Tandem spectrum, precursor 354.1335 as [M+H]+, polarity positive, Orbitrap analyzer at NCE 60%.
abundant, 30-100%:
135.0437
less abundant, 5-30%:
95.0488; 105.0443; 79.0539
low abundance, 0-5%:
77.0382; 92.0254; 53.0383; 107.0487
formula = C20H19NO5
class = Organoheterocyclic compounds / Benzofurans
groups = ester, amide, methoxy, benzene ring, furan
smiles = CCOC(=O)c1oc2cc(NC(=O)c3ccccc3OC)ccc2c1C
